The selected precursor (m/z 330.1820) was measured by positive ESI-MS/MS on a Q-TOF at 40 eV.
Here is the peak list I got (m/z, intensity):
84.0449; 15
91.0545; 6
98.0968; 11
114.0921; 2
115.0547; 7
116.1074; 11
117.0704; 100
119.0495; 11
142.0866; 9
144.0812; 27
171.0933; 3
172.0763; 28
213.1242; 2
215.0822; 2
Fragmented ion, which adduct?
[M+H]+
Neutral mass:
329.1739
Elemental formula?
C18H23N3O3
Annotated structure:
C(NC(=O)N1CC(C)OC(C)C1)c1coc(-c2ccc(C)cc2)n1
